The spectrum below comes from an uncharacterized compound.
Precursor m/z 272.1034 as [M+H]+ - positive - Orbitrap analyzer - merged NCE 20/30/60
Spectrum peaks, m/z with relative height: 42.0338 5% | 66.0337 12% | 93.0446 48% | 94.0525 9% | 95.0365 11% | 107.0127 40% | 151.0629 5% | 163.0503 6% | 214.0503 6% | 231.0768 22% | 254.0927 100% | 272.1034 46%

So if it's [M+H]+, the molecule itself is 272.1034 - 1.0073 = 271.0961 Da.
Candidate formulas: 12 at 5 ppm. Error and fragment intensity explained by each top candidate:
C6H15ClFN7O2 +0.5 ppm, 62%
C14H13N3O3 +1.6 ppm, 100%
C11H14FN3O4 -2.6 ppm, 51%
Highest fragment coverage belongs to C14H13N3O3, which deviates by +1.6 ppm and has RDBE 10.
MS2 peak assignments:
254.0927 C14H12N3O2+, loss of water (H2O)
151.0629 C8H9NO2+, loss of C6H5N2O
107.0127 C6H3O2+, loss of C8H11N3O
95.0365 C5H5NO+, loss of C9H9N2O2
94.0525 C5H6N2+, loss of C9H8NO3
93.0446 C5H5N2+, loss of C9H9NO3
Structure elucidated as Cc1nccc(C(=O)Nc2ccc3c(c2)OCCO3)n1; its formula is C14H13N3O3.
